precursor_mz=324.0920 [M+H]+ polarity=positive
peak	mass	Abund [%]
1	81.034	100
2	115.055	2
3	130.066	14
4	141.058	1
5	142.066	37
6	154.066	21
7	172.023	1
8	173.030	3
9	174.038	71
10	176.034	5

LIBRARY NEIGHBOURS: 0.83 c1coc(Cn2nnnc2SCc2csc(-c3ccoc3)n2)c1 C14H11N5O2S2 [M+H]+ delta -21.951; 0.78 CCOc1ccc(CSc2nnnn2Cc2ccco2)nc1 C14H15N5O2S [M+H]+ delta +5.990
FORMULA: C16H13N5OS
SMILES: c1coc(Cn2nnnc2SCc2cccc3cccnc23)c1
NAME: 8-[({1-[(furan-2-yl)methyl]-1H-1,2,3,4-tetrazol-5-yl}sulfanyl)methyl]quinoline
INSTRUMENT: Bruker timsTOF Pro 2
COLLISION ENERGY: 40 eV
CCS: 170.5
